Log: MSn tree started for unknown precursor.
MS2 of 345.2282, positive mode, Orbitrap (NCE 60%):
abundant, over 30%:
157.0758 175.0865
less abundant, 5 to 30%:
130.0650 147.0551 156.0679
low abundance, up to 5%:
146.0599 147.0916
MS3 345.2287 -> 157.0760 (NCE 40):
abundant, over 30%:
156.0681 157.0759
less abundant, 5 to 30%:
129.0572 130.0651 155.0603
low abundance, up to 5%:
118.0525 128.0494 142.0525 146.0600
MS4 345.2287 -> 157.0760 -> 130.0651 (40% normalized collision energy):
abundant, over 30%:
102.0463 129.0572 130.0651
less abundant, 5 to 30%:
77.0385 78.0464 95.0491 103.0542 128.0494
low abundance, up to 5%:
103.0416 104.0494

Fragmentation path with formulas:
C19H29N4O2+ -(C9H20N2O2)-> C10H9N2+ -(CHN)-> C9H8N+
1. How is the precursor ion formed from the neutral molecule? [M+H]+
2. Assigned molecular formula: C19H28N4O2
3. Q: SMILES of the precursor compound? CC(C)C(=O)NC1CCCN(C(=O)c2cccnc2N2CCCC2)C1
